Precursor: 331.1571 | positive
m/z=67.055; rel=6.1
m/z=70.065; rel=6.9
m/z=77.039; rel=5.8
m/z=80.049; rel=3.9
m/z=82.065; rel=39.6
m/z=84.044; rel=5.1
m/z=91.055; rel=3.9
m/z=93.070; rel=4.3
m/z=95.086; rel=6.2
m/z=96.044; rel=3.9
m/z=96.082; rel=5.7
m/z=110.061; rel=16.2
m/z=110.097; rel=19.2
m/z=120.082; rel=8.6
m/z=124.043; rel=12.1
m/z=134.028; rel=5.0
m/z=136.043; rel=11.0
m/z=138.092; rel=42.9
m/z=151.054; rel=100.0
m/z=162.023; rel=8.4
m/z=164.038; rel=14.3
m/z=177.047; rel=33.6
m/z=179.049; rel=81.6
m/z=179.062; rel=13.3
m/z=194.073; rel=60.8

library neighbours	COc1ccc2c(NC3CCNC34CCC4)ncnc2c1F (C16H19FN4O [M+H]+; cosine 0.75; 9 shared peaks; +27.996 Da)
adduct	[M+H]+
neutral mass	330.1492
candidate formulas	C17H19FN4O2 (+1.9 ppm), C12H20ClFN8 (+4.5 ppm), C10H24F2N6S2 (+8.0 ppm), C12H17F3N8 (-9.1 ppm); 50 CHNOPSFCl formulas within 10 ppm
formula	C17H19FN4O2
diagnostic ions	70.065 = pyrrolinium (proline/pyrrolidine immonium)
smiles	COc1ccc2c(NC3CC(=O)N4CCCCC34)ncnc2c1F
instrument	Bruker timsTOF Pro 2
collision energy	60 eV
ccs	182.1
